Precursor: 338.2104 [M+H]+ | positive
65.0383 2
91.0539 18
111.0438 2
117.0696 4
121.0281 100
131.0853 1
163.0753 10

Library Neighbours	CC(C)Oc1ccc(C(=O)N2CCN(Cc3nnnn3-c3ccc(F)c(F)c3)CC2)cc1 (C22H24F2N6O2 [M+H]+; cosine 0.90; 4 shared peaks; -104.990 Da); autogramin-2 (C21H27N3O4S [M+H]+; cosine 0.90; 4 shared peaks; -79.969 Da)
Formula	C22H27NO2
Precursor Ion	C22H28NO2+
Diagnostic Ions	91.0539 = benzyl/tropylium
Smiles	CCCOc1ccc(C(=O)N2CCC(Cc3ccccc3)CC2)cc1
Name	4-benzyl-1-(4-propoxybenzoyl)piperidine
Instrument	Orbitrap ID-X
Collision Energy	60% (normalized)
